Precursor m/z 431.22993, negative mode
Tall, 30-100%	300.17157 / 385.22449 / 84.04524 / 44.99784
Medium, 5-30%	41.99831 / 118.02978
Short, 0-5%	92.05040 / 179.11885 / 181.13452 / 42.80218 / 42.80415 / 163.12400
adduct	[M+HCOO]-
candidate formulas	C21H30N4O3 (-0.2 ppm), C19H32F2N4S (+0.4 ppm), C18H37ClF2N2S (-4.3 ppm); 27 CHNOPSFCl formulas within 5 ppm
formula	C21H30N4O3
neutral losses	CH2O2 (formic acid from the adduct) to 385.22449
diagnostic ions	41.99831 = cyanate
groups	amide; lactam; urea; benzene ring; piperidine
smiles	CN(CC1CCN(C(=O)Nc2ccccc2)CC1)C(=O)CCN1CCCC1=O
instrument	Orbitrap ID-X, MSn scans merged into one pseudo-MS2
collision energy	stepped or merged NCE 15/20/40/60
